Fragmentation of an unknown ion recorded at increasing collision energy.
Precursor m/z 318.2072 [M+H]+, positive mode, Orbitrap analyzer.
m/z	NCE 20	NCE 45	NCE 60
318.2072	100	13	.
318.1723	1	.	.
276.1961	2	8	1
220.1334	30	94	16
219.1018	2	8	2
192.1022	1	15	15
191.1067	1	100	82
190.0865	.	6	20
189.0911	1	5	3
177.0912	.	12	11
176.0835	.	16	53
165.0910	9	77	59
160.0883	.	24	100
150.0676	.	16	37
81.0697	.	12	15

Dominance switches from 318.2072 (C19H28NO3+) to 160.0883 (C11H12O+) across the collision energy range.
Elemental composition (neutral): C19H27NO3
Likely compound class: Tetrahydroisoquinolines
Structure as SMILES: COc1cc2c(cc1OC)C1CC(=O)C(CC(C)C)CN1CC2
